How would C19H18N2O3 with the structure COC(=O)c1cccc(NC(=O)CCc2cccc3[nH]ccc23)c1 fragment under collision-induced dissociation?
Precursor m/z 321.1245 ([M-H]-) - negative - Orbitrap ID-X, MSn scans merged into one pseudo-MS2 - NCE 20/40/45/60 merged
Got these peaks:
strong (>30%): 91.043 [C6H5N-] 92.051 [C6H6N-] 170.061 [C11H8NO-]
medium (5-30%): 41.003 [C2HO-] 115.043 [C8H5N-] 135.032 [C7H5NO2-] 150.056 [C8H8NO2-] 168.045 [C11H6NO-]
